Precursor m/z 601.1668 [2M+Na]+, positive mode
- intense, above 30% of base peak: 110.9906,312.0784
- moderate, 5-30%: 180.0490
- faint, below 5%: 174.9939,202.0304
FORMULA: C14H15N3O2S
GROUPS: amide; pyrrolidine; thiophene
SMILES: O=C(c1ccsc1)N1CCCC1c1noc(C2CC2)n1
INSTRUMENT: Bruker timsTOF Pro 2
COLLISION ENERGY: 60 eV
CCS: 237.8
